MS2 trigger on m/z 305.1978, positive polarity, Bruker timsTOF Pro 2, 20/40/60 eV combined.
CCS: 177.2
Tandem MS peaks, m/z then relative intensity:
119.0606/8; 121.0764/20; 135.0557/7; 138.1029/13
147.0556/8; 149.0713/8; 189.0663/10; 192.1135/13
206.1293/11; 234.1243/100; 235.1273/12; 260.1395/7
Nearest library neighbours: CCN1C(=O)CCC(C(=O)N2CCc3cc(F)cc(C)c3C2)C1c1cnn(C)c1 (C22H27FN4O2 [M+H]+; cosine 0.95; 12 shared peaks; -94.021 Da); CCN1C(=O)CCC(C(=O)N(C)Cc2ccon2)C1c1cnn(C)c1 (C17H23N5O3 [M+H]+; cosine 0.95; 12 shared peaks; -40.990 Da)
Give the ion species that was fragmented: [M+H]+
Candidate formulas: C9H24N10S (-0.3 ppm), C16H24N4O2 (+2.0 ppm), C11H25ClN8 (+4.8 ppm); 12 CHNOPSFCl formulas within 10 ppm
Molecular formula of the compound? C16H24N4O2
Molecular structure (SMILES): C=C(C)CNC(=O)C1CCC(=O)N(CC)C1c1cnn(C)c1
